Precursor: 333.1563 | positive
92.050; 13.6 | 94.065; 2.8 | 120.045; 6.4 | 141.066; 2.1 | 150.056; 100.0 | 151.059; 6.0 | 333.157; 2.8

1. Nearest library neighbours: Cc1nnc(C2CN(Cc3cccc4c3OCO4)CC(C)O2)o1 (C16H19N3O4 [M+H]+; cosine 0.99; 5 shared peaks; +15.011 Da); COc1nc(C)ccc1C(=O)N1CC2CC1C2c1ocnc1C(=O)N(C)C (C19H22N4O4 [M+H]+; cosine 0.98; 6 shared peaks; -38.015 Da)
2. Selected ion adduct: [M+H]+
3. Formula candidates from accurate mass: C16H20N4O4 (+1.7 ppm), C13H21FN4O5 (-1.7 ppm), C16H21ClN6 (-7.8 ppm); 49 CHNOPSFCl formulas within 10 ppm
4. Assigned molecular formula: C16H20N4O4
5. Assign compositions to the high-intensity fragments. 150.056 C8H8NO2+, 120.045 C7H6NO+, 92.050 C6H6N+
6. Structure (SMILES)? COc1nc(C)ccc1C(=O)N1CC(C)OC(c2nc(C)no2)C1
7. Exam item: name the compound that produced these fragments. (2R,6R)-4-(2-methoxy-6-methylpyridine-3-carbonyl)-2-methyl-6-(3-methyl-1,2,4-oxadiazol-5-yl)morpholine
8. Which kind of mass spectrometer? Bruker timsTOF Pro 2
9. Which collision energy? stepped 20/40/60 eV
10. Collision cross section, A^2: 176.3
